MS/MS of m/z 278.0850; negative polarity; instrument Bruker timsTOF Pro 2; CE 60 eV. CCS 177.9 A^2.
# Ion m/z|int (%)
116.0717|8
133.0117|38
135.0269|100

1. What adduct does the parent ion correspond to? [M-H]-
2. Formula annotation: C14H17NO3S
3. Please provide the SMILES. CCN(CCC(=O)O)C(=O)C1CSc2ccccc21
